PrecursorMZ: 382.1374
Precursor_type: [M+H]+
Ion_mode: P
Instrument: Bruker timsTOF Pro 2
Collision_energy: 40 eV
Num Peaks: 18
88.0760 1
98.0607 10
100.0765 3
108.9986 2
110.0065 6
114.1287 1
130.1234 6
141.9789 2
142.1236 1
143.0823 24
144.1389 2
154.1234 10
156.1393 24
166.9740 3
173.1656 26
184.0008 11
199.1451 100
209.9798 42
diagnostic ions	100.0765 = methylene-morpholinium
formula	C16H23N5O2S2
groups	tertiary amine; urea; morpholine; thiophene
smiles	C(=O)(NCC1CN(CC(C)C)CCO1)Nc1nnc(-c2ccsc2)s1
name	1-{[4-(2-methylpropyl)morpholin-2-yl]methyl}-3-[5-(thiophen-3-yl)-1,3,4-thiadiazol-2-yl]urea
